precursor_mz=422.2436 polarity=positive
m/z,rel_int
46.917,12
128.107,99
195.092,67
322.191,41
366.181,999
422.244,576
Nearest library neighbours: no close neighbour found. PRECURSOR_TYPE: [M+H]+. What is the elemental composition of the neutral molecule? C25H31N3O3. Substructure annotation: alcohol; carbamate; benzene ring; piperidine; imidazole. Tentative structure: CC(C)(C)OC(=O)N1CCC(C(CO)n2c(-c3ccccc3)nc3ccccc32)CC1. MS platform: Orbitrap ID-X. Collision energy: NCE 20%.
